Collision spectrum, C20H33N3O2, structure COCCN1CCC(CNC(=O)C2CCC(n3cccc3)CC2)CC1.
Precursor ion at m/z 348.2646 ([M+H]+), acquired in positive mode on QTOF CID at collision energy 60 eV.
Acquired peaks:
mz,intensity,formula
79.0550,37,C6H7+
80.0503,25,C5H6N+
81.0707,80,C6H9+
98.0970,34,C6H12N+
106.0659,23,C7H8N+
120.0815,26,C8H10N+
156.1392,100,C9H18NO+
176.1078,24,C11H14NO+
